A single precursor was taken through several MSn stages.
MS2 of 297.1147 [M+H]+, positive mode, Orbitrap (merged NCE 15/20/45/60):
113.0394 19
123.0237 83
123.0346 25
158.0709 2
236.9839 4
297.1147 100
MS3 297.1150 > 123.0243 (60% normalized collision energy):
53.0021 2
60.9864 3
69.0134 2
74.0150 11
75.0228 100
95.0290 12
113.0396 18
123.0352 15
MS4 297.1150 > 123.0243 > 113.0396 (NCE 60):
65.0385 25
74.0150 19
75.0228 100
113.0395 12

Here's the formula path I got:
C16H14FN4O+ -(C9H10N4)-> C7H4FO+
MolecularFormula: C16H13FN4O
Which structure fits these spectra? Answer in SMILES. Cn1cnc(-c2cccc(NC(=O)c3ccc(F)cc3)c2)n1
